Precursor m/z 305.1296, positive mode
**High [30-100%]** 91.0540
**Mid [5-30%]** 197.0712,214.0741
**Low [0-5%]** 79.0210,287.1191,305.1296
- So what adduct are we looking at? [M+H]+
- Which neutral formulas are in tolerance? C13H21ClF4O (+2.0 ppm), C11H20F4N2OS (-3.0 ppm), C19H16N2O2 (+3.8 ppm); 21 CHNOPSFCl formulas within 5 ppm
- Empirical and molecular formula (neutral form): C19H16N2O2
- List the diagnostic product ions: 91.0540 = benzyl/tropylium
- Chemotaxonomic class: Benzopyrazoles / Indazoles
- Elucidated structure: OCc1ccc(-c2nn(Cc3ccccc3)c3ccccc23)o1
- What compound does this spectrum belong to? yc-1
- Which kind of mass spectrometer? Orbitrap ID-X
- Which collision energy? 30% (normalized)
